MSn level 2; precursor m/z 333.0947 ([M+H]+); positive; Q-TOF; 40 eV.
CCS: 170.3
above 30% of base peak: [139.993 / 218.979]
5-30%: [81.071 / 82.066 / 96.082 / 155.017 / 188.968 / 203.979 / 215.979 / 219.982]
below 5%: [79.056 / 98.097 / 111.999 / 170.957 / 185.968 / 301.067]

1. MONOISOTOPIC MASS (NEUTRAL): 332.0864
2. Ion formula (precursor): C13H21N2O4S2+
3. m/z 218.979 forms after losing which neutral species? C6H14N2
4. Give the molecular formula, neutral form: C13H20N2O4S2
5. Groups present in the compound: ester; methoxy; primary amine; sulfonamide; piperidine; thiophene
6. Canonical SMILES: COC(=O)c1scc(C)c1S(=O)(=O)N1CCC(CN)CC1
